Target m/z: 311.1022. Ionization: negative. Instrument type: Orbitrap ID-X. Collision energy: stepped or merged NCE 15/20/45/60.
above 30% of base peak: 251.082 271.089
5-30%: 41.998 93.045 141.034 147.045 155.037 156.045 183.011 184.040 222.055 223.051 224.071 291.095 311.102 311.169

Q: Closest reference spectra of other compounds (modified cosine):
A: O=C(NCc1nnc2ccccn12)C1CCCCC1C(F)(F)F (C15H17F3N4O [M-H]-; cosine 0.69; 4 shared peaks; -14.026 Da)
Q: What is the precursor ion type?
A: [M-H]-
Q: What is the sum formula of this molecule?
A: C15H15F3N2O2
Q: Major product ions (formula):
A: 271.089 C15H12FN2O2-, 251.082 C15H11N2O2-, 224.071 C14H10NO2-, 147.045 C9H7O2-, 41.998 CNO-
Q: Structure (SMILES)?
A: C1c2ccccc2OC(C(F)(F)F)C1C(=O)NCCCC#N
Q: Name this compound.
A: rac-(2R,3R)-N-(3-cyanopropyl)-2-(trifluoromethyl)-3,4-dihydro-2H-1-benzopyran-3-carboxamide
